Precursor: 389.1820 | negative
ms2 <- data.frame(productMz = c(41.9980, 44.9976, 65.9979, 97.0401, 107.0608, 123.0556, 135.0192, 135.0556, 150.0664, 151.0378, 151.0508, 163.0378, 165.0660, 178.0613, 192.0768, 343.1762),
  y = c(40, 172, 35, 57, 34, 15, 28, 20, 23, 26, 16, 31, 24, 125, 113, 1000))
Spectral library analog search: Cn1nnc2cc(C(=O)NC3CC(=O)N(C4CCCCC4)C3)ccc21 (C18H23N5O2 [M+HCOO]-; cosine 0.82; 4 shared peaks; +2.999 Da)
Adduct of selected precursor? [M+HCOO]-
Molecular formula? C18H24N4O3
What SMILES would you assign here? CCc1noc2nc(C)n(CC(=O)NCCC3=CCCCC3)c(=O)c12
Instrument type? Orbitrap ID-X
Energy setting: stepped or merged NCE 15/20/60
